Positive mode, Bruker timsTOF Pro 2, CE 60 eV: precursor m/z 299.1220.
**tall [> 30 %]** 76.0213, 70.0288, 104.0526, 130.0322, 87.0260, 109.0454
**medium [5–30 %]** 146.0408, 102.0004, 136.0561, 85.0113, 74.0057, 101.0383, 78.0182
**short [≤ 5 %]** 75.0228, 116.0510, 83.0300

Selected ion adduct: [M+H]+. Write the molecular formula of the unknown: C14H19FN2O2S. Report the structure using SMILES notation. c1cc(C(CNC(=O)N2CCSCC2)OC)ccc1F. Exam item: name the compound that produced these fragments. N-[2-(4-fluorophenyl)-2-methoxyethyl]thiomorpholine-4-carboxamide.
